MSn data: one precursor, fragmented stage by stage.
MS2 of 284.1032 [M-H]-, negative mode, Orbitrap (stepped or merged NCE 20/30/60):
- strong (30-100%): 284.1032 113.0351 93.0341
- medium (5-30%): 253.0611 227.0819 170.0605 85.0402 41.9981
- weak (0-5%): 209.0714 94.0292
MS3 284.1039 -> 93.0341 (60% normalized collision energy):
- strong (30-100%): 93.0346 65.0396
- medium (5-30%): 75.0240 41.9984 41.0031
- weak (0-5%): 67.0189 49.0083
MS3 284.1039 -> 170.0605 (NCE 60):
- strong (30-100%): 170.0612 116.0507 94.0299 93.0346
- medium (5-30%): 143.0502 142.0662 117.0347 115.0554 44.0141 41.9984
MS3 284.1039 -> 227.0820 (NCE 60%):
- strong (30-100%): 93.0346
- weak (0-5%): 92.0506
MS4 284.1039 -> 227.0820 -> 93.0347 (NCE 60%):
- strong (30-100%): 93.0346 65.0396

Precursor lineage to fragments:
C15H14N3O3- -(C9H9N3O2)-> C6H5O-
C15H14N3O3- -(C4H6N2O2)-> C11H8NO-
C15H14N3O3- -(C2H3NO)-> C13H11N2O2- -(C7H6N2O)-> C6H5O-
Composition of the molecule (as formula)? C15H15N3O3
Structure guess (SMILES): CNC(=O)CNC(=O)c1ccnc(Oc2ccccc2)c1
